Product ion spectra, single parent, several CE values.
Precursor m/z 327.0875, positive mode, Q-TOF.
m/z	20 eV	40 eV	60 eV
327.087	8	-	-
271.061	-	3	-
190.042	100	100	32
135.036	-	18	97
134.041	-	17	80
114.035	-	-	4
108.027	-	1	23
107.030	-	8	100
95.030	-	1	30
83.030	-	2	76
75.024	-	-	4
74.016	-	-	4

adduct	[M+H]+
fragments	190.042 C9H5FN3O+; 108.027 C3H4F2NO+
formula	C14H10F4N4O
smiles	C(N(CC#C)C(=O)c1cnn(-c2ccc(F)cc2)n1)C(F)(F)F
